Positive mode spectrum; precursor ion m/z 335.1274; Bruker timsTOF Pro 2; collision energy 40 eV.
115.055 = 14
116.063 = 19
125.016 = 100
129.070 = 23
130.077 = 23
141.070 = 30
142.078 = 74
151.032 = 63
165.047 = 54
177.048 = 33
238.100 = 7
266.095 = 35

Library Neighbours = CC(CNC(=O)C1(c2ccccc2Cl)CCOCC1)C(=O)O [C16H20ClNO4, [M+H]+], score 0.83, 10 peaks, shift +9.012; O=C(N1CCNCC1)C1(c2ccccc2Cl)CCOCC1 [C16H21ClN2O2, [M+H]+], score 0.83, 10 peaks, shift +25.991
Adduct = [M+H]+
Candidate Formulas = C11H22ClF3N4S (-1.4 ppm), C16H19ClN4O2 (+1.4 ppm), C10H19F4N4O2P (+5.8 ppm), C11H19FN6O3S (-6.6 ppm), C12H15ClN10 (+9.4 ppm); 74 CHNOPSFCl formulas within 10 ppm
Formula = C16H19ClN4O2
Diagnostic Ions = 125.016 = chlorobenzyl
Smiles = O=C(CCn1ccnn1)N1CC(CO)C(c2ccc(Cl)cc2)C1
